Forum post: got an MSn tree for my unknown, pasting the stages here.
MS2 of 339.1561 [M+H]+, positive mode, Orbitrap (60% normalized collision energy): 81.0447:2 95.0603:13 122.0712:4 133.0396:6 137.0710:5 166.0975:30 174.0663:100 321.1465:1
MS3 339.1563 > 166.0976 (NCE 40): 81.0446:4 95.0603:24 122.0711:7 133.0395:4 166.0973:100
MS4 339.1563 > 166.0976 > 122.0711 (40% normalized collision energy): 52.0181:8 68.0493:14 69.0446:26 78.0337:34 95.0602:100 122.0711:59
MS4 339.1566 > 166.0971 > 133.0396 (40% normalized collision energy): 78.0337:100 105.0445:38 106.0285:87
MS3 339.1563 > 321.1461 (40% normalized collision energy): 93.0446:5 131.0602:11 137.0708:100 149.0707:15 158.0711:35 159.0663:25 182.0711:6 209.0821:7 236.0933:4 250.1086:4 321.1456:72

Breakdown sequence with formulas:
C17H19N6O2+ -(C9H7N3O)-> C8H12N3O+ -(C2H4O)-> C6H8N3+
C17H19N6O2+ -(C9H7N3O)-> C8H12N3O+ -(CH7N)-> C7H5N2O+
C17H19N6O2+ -(H2O)-> C17H17N6O+
{"formula": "C17H18N6O2", "smiles": "Cc1nc2ccc(NC(=O)c3cc(N4CCOCC4)ncn3)cc2[nH]1", "name": "N-(2-methyl-1H-1,3-benzodiazol-5-yl)-6-(morpholin-4-yl)pyrimidine-4-carboxamide"}
